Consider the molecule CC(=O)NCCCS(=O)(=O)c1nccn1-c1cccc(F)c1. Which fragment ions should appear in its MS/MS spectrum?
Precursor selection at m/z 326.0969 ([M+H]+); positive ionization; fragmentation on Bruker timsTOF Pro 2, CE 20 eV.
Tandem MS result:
m/z | Intensity | ion
100.0759 | 830 | C5H10NO+
163.0671 | 999 | C9H8FN2+
164.0384 | 30 | C5H10NO3S+
267.0605 | 189 | C12H12FN2O2S+
284.0875 | 402 | C12H15FN3O2S+
326.0973 | 653 | C14H17FN3O3S+
